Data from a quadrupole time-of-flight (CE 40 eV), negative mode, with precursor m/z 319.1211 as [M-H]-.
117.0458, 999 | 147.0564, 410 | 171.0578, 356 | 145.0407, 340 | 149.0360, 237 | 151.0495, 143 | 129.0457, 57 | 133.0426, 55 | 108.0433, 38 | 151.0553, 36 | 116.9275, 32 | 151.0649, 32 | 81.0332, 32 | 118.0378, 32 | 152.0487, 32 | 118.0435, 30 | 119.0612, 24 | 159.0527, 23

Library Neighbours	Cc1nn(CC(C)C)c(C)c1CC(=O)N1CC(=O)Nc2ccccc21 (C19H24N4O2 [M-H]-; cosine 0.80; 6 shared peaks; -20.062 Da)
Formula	C15H17FN4O3
Groups	amide; lactam; tertiary amine; benzene ring; pyrrolidine
Smiles	NC(=O)C1CC(F)CN1CC(=O)N1CC(=O)Nc2ccccc21
